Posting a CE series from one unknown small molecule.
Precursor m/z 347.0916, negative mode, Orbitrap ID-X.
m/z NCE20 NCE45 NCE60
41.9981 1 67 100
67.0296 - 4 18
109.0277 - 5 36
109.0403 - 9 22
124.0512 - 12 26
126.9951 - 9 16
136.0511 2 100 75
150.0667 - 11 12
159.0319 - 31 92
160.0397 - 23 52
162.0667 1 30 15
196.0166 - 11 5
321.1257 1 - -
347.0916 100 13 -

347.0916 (C16H16ClN4O3-) rules the low-energy spectrum, and 41.9981 (CNO-) rules the high-energy one.
Q: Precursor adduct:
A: [M-H]-
Q: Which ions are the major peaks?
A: 196.0166 C9H7ClNO2-, 162.0667 C8H8N3O-, 160.0397 C9H6NO2-, 150.0667 C7H8N3O-, 136.0511 C6H6N3O-, 126.9951 C6H4ClO-, 124.0512 C5H6N3O-, 109.0403 C5H5N2O-
Q: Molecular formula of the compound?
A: C16H17ClN4O3
Q: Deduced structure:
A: COc1cc(N2CCN(C(=O)c3cc(O)ccc3Cl)CC2)ncn1
